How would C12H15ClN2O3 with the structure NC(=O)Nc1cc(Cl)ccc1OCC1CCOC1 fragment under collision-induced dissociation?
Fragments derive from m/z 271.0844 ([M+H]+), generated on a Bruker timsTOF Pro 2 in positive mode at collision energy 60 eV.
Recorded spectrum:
strong (>30%): 80.0506 91.0424 93.0580 102.0465 109.0531 114.0102 115.0547 128.0630 130.0646 130.0777
medium (5-30%): 98.9994 103.0532 127.0554 131.0733 137.0136 140.0275 149.0182 157.0847 170.0001
